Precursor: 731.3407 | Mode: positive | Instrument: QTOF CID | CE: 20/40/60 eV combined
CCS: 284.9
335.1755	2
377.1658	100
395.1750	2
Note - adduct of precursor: [2M+Na]+. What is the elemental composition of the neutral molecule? C18H24F2N2O3.
